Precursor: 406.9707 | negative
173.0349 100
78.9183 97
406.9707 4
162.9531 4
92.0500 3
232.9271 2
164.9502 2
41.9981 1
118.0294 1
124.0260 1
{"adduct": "[M-H]-", "formula": "C16H13BrN2O4S", "diagnostic_ions": "78.9183 = bromide", "groups": "amide, lactam, sulfone, benzene ring, aryl bromide", "smiles": "CS(=O)(=O)c1ccc(Br)c(C(=O)Nc2ccc3c(c2)C(=O)NC3)c1", "instrument": "Orbitrap ID-X", "collision_energy": "stepped or merged NCE 20/30/60"}
